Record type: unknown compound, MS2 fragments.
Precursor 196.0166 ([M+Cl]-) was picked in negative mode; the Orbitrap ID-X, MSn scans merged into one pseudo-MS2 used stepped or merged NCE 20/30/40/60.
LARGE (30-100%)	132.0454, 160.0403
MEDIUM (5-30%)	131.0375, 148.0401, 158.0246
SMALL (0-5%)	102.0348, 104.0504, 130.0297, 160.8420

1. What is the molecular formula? C9H7NO2
2. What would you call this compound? 4-hydroxy-1H-indole-3-carbaldehyde
3. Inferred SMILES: O=Cc1c[nH]c2cccc(O)c12
4. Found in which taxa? Arabidopsis thaliana
